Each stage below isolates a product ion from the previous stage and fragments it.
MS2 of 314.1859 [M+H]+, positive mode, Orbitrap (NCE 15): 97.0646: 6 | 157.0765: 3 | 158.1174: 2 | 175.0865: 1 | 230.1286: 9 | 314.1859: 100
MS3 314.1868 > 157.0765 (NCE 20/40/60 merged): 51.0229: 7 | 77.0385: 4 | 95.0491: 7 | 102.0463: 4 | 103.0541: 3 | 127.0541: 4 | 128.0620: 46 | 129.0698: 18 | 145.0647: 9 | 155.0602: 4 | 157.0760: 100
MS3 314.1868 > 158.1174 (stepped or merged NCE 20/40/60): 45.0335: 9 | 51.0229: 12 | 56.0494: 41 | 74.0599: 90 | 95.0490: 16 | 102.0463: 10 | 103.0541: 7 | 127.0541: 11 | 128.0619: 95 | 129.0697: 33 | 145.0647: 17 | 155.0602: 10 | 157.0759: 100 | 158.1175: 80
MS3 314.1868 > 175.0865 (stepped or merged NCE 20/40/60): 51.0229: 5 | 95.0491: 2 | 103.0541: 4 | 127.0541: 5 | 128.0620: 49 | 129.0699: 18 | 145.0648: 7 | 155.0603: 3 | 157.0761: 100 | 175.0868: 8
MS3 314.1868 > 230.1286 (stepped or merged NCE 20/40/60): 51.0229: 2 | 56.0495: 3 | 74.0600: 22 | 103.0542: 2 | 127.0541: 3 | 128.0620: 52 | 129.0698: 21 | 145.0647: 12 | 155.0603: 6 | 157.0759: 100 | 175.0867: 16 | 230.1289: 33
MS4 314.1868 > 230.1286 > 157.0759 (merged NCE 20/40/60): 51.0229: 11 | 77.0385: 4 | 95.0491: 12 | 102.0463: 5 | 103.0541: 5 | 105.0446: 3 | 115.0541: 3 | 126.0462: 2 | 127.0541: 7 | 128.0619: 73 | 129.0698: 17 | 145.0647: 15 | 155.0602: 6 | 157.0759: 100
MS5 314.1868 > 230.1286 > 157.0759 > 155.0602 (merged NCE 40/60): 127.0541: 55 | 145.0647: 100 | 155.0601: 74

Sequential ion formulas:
C18H24N3O2+ -(C8H15NO2)-> C10H9N2+
C18H24N3O2+ -(C10H8N2)-> C8H16NO2+
C18H24N3O2+ -(C8H13NO)-> C10H11N2O+
C18H24N3O2+ -(C5H8O)-> C13H16N3O+ -(C3H7NO)-> C10H9N2+ -(H2)-> C10H7N2+
1. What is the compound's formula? C18H23N3O2
2. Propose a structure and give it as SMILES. c1ccc(-c2cc(CN3CCOC4(CCCOC4)C3)[nH]n2)cc1
